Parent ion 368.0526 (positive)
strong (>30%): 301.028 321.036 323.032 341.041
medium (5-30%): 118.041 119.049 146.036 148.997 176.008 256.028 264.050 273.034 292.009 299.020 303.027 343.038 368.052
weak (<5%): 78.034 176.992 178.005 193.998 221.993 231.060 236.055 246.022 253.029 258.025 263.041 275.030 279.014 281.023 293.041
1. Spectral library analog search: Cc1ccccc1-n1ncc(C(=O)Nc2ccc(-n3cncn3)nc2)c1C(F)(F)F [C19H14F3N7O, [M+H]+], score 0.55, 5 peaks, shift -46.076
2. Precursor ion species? [M+H]+
3. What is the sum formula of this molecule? C15H9ClF3N5O
4. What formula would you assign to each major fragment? 299.020 C13H7ClF3N2O+, 279.014 C13H6ClF2N2O+, 221.993 C8H4ClF3NO+, 78.034 C5H4N+
5. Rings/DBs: 12
6. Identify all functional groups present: amide, benzene ring, pyridine, trifluoromethyl, aryl chloride
7. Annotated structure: O=C(Nc1ccc(Cl)c(C(F)(F)F)c1)c1ccnc(-n2cncn2)c1
8. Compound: N-[4-chloro-3-(trifluoromethyl)phenyl]-2-(1H-1,2,4-triazol-1-yl)pyridine-4-carboxamide
9. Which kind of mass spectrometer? Bruker timsTOF Pro 2
10. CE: 40 eV
11. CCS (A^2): 191.0
